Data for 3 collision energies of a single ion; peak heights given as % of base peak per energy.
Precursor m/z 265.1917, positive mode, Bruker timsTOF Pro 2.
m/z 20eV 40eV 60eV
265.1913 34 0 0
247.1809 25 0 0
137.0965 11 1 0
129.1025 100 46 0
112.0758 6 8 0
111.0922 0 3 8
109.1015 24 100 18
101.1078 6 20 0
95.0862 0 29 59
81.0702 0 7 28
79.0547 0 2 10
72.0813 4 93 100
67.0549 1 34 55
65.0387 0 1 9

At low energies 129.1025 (C6H13N2O+) dominates the spectrum; 72.0813 (C4H10N+) does so at high energies.
Q: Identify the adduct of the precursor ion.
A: [M+H]+
Q: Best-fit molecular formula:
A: C15H24N2O2
Q: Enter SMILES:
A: CC1(C)CNC(=O)C1NC(=O)CC1CC2CCC1C2
Q: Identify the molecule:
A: 2-{bicyclo[2.2.1]heptan-2-yl}-N-(4,4-dimethyl-2-oxopyrrolidin-3-yl)acetamide
